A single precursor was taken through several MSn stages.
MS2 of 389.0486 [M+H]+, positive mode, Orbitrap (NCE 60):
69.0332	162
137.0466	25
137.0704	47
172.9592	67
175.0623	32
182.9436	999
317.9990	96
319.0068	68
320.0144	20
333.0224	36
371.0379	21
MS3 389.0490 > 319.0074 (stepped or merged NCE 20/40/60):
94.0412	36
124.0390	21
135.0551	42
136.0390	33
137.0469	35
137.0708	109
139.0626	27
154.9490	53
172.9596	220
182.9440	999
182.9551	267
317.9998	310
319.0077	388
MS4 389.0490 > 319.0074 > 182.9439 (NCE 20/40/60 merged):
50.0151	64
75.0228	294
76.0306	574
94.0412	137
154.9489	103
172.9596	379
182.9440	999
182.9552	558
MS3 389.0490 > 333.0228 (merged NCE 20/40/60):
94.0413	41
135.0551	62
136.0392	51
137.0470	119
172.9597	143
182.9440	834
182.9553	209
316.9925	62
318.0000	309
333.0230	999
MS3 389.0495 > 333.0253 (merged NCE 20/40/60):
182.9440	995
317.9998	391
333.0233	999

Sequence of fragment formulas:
C18H18BrN2O3+ -(C4H6O)-> C14H12BrN2O2+ -(C7H8N2O)-> C7H4BrO+
C18H18BrN2O3+ -(C3H4O)-> C15H14BrN2O2+
C18H18BrN2O3+ -(C3H4O)-> C15H14BrN2O2+
Formula: C18H17BrN2O3
Smiles: COc1cc(NC(=O)c2cccc(Br)c2)ccc1N1CCCC1=O
